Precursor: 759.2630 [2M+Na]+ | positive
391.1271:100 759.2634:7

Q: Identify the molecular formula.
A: C20H20N2O5
Q: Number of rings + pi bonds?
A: 12
Q: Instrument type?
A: Bruker timsTOF Pro 2
Q: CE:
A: 20 eV
Q: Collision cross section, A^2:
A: 254.4
